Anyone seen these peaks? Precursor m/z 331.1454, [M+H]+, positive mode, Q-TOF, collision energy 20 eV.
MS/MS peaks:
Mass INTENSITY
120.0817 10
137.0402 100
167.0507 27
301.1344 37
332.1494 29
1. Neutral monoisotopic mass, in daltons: 330.1380
2. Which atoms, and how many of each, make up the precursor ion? C18H20FN2O3+
3. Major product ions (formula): 301.1344 C17H18FN2O2+, 167.0507 C9H8FO2+, 137.0402 C8H6FO+
4. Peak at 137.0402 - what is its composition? C8H6FO+
5. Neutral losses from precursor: CH2O (formaldehyde) to 301.1344
6. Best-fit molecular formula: C18H19FN2O3
7. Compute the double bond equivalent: 10
8. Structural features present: amide, secondary amine, benzene ring, aryl fluoride
9. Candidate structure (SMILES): CNC(=O)C(NCc1cc(F)cc2c1OCOC2)c1ccccc1
